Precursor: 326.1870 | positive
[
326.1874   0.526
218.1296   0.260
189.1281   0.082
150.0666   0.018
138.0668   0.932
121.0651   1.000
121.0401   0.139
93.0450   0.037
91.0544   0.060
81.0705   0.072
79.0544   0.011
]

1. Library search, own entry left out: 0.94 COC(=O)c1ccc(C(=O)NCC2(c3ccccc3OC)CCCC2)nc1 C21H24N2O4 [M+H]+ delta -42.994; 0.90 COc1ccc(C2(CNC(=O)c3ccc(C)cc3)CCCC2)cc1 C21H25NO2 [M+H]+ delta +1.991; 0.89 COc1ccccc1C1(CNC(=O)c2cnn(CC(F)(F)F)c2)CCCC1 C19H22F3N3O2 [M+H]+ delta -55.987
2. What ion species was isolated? [M+H]+
3. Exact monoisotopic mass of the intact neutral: 325.1790
4. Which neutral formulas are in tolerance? C19H23N3O2 (+2.1 ppm), C18H28ClNO2 (-3.5 ppm), C13H25F2N3O4 (-4.9 ppm); 27 CHNOPSFCl formulas within 10 ppm
5. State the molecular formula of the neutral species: C19H23N3O2
6. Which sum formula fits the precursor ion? C19H24N3O2+
7. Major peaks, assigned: 218.1296 C12H16N3O+; 138.0668 C6H8N3O+; 121.0651 C8H9O+
8. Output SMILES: Cc1cnc(C(=O)NCC2(c3ccccc3OC)CCCC2)cn1
9. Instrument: Bruker timsTOF Pro 2
10. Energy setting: 20 eV
11. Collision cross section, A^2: 175.2
